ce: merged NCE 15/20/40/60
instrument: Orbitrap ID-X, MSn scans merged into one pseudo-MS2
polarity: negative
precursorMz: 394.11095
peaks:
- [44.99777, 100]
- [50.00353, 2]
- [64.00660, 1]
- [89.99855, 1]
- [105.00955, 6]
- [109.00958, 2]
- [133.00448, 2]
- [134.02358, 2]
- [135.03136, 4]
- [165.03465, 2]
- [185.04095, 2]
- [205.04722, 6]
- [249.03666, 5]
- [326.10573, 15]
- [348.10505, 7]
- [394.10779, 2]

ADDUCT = [M+HCOO]-
CANDIDATE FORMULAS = C18H17F2NO4 (+0.5 ppm), C14H24NO5PS (+4.2 ppm), C13H26ClF2NOS2 (+4.3 ppm), C19H18F3NS (+4.4 ppm), C14H19N7S2 (-4.6 ppm); 42 CHNOPSFCl formulas within 5 ppm
FORMULA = C18H17F2NO4
SMILES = N1(C(=O)c2cc(F)c(Oc3ccccc3)c(F)c2)CC(O)CC1CO
